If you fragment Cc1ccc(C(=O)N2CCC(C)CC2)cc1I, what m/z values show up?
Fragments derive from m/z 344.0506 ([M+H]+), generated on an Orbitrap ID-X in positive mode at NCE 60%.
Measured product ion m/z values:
30-100%: 90.0460 [C7H6+], 244.9472. 5-30%: 55.0540 [C4H7+], 83.0851 [C6H11+], 118.0410 [C8H6O+], 119.0488 [C8H7O+], 216.1385 [C14H18NO+], 216.9511 [C7H6I+], 234.9615. 0-5%: 126.0909 [C7H12NO+].
